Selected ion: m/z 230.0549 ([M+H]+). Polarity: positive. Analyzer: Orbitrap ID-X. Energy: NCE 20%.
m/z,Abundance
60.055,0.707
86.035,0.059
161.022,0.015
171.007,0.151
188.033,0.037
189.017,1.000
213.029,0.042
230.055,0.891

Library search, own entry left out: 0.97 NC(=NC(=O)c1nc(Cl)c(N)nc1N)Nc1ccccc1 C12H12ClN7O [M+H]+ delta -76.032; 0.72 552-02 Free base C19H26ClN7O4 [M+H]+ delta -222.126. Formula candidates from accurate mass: C6H8ClN7O (-1.1 ppm), C11H10ClF2N (+2.8 ppm), C9H9F2N3S (-3.9 ppm), C11H7N3O3 (-4.9 ppm); 9 CHNOPSFCl formulas within 5 ppm. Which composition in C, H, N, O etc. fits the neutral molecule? C6H8ClN7O. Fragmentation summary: 213.029 C6H6ClN6O+, 171.007 C5H4ClN4O+, 86.035 C2H4N3O+, 60.055 CH6N3+. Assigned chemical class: Diazines / Pyrazines. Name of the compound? Amiloride. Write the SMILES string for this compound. NC(N)=NC(=O)c1nc(Cl)c(N)nc1N.
